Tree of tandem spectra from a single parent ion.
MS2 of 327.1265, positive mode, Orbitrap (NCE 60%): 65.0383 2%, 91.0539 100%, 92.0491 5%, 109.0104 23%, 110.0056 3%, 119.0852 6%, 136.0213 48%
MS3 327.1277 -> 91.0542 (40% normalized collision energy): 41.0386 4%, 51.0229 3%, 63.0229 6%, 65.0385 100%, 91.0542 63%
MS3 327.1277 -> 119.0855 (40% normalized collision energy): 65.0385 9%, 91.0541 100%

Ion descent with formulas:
C17H19N4OS+ -(C10H12N4OS)-> C7H7+
C17H19N4OS+ -(C8H8N4OS)-> C9H11+
Name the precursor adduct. [M+H]+. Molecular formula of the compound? C17H18N4OS. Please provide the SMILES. n1nc(CNC(=O)C(CC)c2ccccc2)cn1-c1cccs1.
